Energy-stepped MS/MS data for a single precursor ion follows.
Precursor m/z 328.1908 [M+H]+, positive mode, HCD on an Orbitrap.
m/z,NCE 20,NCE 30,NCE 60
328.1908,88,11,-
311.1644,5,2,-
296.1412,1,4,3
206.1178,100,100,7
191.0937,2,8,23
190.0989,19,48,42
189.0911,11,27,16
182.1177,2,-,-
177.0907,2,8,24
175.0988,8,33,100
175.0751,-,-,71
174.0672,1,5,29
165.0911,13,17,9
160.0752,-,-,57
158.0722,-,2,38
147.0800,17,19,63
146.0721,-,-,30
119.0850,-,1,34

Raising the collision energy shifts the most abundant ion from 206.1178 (C12H16NO2+) to 175.0988 (C11H13NO+).
fragments: 206.1178 C12H16NO2+; 191.0937 C11H13NO2+; 190.0989 C12H14O2+; 189.0911 C12H13O2+; 177.0907 C11H13O2+; 175.0988 C11H13NO+; 175.0751 C11H11O2+; 174.0672 C11H10O2+
formula: C20H25NO3
smiles: CCc1ccc(OCC2NCCc3cc(OC)c(OC)cc32)cc1
